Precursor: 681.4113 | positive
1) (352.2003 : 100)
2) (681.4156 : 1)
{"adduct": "[2M+Na]+", "neutral_mass": "329.2103", "formula": "C19H27N3O2", "fragments": "352.2003 C19H27N3NaO2+", "instrument": "Bruker timsTOF Pro 2", "collision_energy": "20 eV", "ccs": "271.9"}
